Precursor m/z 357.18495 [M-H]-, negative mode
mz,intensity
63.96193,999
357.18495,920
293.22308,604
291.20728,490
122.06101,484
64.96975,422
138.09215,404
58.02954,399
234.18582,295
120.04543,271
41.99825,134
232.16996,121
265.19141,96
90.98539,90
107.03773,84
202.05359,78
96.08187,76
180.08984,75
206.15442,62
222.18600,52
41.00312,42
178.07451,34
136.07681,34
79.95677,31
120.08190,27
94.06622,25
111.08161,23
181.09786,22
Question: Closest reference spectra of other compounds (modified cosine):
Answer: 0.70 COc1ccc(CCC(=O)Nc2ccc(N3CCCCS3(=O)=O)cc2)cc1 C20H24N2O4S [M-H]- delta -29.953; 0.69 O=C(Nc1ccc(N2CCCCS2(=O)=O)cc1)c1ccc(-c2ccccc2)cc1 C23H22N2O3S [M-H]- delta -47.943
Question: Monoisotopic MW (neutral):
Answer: 358.1926
Question: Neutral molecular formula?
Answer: C17H30N2O4S
Question: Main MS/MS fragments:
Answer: 293.22308 C17H29N2O2-; 291.20728 C17H27N2O2-; 234.18582 C15H24NO-; 138.09215 C8H12NO-; 122.06101 C7H8NO-; 64.96975 HO2S-; 63.96193 O2S-; 58.02954 C2H4NO-
Question: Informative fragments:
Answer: 41.99825 = cyanate
Question: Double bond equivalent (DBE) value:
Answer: 4
Question: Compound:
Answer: 2-acetyl-5,5-dioxo-N-(2,4,4-trimethylpentan-2-yl)-5lambda6-thia-2-azaspiro[3.4]octane-8-carboxamide
Question: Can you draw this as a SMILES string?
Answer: CC(=O)N1CC2(C1)C(C(=O)NC(C)(C)CC(C)(C)C)CCS2(=O)=O
Question: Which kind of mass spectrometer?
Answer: Orbitrap ID-X, MSn scans merged into one pseudo-MS2
Question: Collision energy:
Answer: stepped or merged NCE 20/30/40/60
